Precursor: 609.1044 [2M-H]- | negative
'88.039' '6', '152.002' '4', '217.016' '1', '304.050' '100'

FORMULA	C11H15NO7S
PRECURSOR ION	C22H29N2O14S2-
FRAGMENTS	304.050 C11H14NO7S-, 152.002 C3H6NO4S-, 88.039 C3H6NO2-
SMILES	COC(=O)c1c(C)oc(C)c1S(=O)(=O)N(C)CC(=O)O
INSTRUMENT	Bruker timsTOF Pro 2
COLLISION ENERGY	20 eV
CCS	222.5
